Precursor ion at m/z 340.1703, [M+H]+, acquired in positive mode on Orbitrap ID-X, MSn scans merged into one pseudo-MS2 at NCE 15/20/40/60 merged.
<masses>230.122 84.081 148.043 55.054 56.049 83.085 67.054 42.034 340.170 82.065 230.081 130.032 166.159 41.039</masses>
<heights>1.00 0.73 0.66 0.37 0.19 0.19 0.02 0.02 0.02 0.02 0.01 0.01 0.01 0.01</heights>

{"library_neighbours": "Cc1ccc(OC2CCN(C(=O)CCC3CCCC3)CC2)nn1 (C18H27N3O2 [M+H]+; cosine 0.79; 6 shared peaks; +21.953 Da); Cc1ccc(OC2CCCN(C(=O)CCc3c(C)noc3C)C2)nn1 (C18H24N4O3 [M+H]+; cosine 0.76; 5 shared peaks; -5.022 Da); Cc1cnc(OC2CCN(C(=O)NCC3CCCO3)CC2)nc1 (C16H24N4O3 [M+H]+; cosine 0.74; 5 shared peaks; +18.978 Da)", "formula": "C16H25N3O3S", "diagnostic_ions": "84.081 = tetrahydropyridinium (piperidine type)", "smiles": "Cc1ccc(OC2CCCN(S(=O)(=O)C3CCCCC3)C2)nn1"}
